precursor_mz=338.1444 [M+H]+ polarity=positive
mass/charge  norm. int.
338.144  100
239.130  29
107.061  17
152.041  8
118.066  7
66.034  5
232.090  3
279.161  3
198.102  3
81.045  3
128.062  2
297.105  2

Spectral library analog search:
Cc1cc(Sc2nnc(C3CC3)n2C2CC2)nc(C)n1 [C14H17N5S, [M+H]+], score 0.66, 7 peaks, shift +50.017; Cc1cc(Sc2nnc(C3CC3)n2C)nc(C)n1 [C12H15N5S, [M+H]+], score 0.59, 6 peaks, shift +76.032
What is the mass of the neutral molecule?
337.1361
Elemental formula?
C18H19N5S
Assigned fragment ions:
232.090 C12H14N3S+; 107.061 C6H7N2+
Canonical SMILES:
c1(-c2ccc(C)cc2)nnc(Sc2cc(C)nc(C)n2)n1CC=C
Proposed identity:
2,4-dimethyl-6-{[5-(4-methylphenyl)-4-(prop-2-en-1-yl)-4H-1,2,4-triazol-3-yl]sulfanyl}pyrimidine
Instrument:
Bruker timsTOF Pro 2
Collision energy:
20/40/60 eV combined
Collision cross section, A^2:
183.4
